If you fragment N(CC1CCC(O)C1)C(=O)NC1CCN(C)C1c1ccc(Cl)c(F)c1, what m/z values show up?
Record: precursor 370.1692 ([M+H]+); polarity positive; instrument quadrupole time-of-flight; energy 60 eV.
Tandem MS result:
81.071 22 C6H9+
133.045 46 C9H6F+
134.053 100 C9H7F+
137.064 19 C8H8FN+
143.006 47 C7H5ClF+
146.053 47 C10H7F+
148.063 17
149.064 16 C9H8FN+
169.022 21 C9H7ClF+
170.018 19 C8H6ClFN+
175.079 36 C11H10FN+
176.087 39 C11H11FN+
177.095 40 C11H12FN+
186.048 20 C9H10ClFN+
210.048 32 C11H10ClFN+
212.064 98 C11H12ClFN+
